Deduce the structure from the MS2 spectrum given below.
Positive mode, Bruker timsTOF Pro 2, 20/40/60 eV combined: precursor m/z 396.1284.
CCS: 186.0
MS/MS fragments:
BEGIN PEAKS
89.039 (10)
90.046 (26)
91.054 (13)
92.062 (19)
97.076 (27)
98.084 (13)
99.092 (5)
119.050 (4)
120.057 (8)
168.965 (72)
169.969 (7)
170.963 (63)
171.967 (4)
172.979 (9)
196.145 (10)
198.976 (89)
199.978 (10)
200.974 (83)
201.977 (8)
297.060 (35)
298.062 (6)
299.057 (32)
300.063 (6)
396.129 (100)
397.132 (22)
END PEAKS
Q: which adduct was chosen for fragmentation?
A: [M+H]+
Q: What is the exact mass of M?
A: 395.1208
Q: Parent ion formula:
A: C18H27BrN3O2+
Q: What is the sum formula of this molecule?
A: C18H26BrN3O2
Q: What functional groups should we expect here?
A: amide, methoxy, tertiary amine, benzene ring, piperazine, pyrrolidine, aryl bromide
Q: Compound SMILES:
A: C(C(=O)N1CCCC1)N1CCN(Cc2cc(Br)ccc2OC)CC1
Q: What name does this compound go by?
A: 2-{4-[(5-bromo-2-methoxyphenyl)methyl]piperazin-1-yl}-1-(pyrrolidin-1-yl)ethan-1-one
